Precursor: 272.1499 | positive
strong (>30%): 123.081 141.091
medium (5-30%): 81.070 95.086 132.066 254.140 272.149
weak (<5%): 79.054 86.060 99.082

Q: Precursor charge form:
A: [M+H]+
Q: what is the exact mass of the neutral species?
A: 271.1420
Q: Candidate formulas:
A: C13H21NO5 (+2.4 ppm), C6H19ClFN9 (-3.6 ppm), C7H22N5O4P (+6.2 ppm), C11H18FN5O2 (-6.7 ppm), C13H22ClN3O (-9.3 ppm); 13 CHNOPSFCl formulas within 10 ppm
Q: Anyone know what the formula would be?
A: C13H21NO5
Q: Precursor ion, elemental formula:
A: C13H22NO5+
Q: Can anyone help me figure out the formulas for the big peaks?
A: 141.091 C8H13O2+, 132.066 C5H10NO3+, 123.081 C8H11O+
Q: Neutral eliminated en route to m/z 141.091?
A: C5H9NO3
Q: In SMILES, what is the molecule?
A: CC1CCC(CCC(=O)N2CCOCC2C(=O)O)O1
Q: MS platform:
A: Bruker timsTOF Pro 2
Q: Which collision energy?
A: 20 eV
Q: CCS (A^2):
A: 160.4
